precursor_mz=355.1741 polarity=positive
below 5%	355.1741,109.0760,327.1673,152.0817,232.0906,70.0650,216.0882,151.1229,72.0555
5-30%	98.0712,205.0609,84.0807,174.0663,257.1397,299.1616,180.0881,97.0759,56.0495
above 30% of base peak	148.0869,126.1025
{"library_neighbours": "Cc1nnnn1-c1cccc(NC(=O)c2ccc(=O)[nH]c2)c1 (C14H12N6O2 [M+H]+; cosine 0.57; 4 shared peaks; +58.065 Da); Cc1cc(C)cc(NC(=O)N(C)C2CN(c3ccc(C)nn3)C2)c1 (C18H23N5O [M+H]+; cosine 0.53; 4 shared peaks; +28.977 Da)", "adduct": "[M+H]+", "candidate_formulas": "C13H27ClN4O5 (-0.5 ppm), C15H18N10O (+0.9 ppm), C13H23N8O2P (-3.8 ppm), C22H26O2S (+4.2 ppm), C16H26ClF3N2O (-4.9 ppm); 29 CHNOPSFCl formulas within 5 ppm", "formula": "C15H18N10O", "groups": "urea, benzene ring", "smiles": "Cc1nnnn1-c1cccc(NC(=O)NC2CCc3nnnn3CC2)c1", "instrument": "Orbitrap ID-X", "collision_energy": "15% (normalized)"}
